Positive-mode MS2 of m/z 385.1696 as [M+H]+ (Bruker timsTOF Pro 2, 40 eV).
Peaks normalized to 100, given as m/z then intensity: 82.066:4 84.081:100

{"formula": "C20H24N4O2S", "fragments": "84.081 C5H10N+; 82.066 C5H8N+", "rdbe": "11", "smiles": "CN1CCCC1C(=O)N1CCN(C(=O)c2ncsc2-c2ccccc2)CC1", "name": "1-(1-methylpyrrolidine-2-carbonyl)-4-(5-phenyl-1,3-thiazole-4-carbonyl)piperazine"}
